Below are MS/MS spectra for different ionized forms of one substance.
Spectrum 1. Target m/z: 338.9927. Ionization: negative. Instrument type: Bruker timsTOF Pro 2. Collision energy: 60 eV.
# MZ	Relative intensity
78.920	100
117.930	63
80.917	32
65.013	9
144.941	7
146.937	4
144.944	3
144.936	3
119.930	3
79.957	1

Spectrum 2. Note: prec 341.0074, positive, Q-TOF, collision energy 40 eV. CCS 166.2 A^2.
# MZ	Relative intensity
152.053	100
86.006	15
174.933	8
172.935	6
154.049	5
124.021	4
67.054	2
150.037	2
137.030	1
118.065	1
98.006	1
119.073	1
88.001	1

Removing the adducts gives 340.0000 from 338.9927 as [M-H]-, 340.0001 from 341.0074 as [M+H]+.
Predicted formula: C12H13BrN4OS
Annotated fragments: from the [M+H]+ precursor, 172.935 C4H2BrN2O+, 152.053 C8H10NS+, 124.021 C6H6NS+, 86.006 C3H4NS+
So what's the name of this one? 4-bromo-N-[1-(1,3-thiazol-2-yl)cyclopentyl]-1H-pyrazole-5-carboxamide
Canonical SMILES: c1cnc(C2(NC(=O)c3[nH]ncc3Br)CCCC2)s1
